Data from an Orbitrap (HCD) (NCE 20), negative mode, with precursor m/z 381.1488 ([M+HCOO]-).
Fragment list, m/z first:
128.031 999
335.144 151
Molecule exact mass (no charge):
336.1510
Candidate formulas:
C15H18F2N6O (-1.2 ppm), C10H18F6N6 (+2.6 ppm), C12H24F4N2O2S (+3.4 ppm), C17H27ClF2S (+4.7 ppm); 24 CHNOPSFCl formulas within 5 ppm
So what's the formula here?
C15H18F2N6O
Annotate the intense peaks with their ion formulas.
335.144 C15H17F2N6O-; 128.031 C6H4F2N-
Enter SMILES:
CN(C)c1ncc(NC(=O)Nc2cc(F)cc(F)c2)c(N(C)C)n1
